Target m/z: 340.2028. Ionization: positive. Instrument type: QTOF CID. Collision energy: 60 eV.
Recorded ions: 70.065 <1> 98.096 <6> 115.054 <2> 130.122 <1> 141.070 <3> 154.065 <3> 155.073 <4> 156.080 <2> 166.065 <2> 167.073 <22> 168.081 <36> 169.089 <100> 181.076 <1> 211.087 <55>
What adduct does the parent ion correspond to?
[M+H]+
Which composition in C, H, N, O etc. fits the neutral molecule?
C20H25N3O2
Structural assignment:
COCC1CCCN(C(=O)NCc2ccc(-c3cccnc3)cc2)C1
Exam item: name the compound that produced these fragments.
3-(methoxymethyl)-N-{[4-(pyridin-3-yl)phenyl]methyl}piperidine-1-carboxamide
